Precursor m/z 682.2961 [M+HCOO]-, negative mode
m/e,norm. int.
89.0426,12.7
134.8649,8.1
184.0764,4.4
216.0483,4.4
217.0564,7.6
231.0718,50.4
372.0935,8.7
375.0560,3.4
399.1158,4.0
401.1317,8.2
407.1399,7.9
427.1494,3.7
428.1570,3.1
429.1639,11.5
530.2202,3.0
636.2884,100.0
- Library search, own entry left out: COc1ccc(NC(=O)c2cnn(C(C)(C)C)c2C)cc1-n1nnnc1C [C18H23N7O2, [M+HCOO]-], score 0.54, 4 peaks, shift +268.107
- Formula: C38H43N3O4S
- formula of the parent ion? C39H44N3O6S-
- Groups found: carboxylic acid, thioether, benzene ring, pyridine, indole
- Assigned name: Fiboflapon
- Structure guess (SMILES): CCOc1ccc(-c2ccc(Cn3c(CC(C)(C)C(=O)O)c(SC(C)(C)C)c4cc(OCc5ccc(C)cn5)ccc43)cc2)cn1
- Which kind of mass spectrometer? Orbitrap ID-X
- Collision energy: stepped or merged NCE 15/20/60
